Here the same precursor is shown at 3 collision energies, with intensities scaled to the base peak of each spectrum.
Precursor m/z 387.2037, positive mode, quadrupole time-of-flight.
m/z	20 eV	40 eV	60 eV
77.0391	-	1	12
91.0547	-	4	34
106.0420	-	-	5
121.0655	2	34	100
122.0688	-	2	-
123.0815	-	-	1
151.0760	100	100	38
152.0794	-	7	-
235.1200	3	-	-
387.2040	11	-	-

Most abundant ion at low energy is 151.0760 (C9H11O2+); at high energy it is 121.0655 (C8H9O+).
What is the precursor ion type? [M+H]+. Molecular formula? C20H26N4O4. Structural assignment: c1(C)c(C)oc2nc(CN(CCO)Cc3ccc(OC)cc3OC)nc(N)c12.
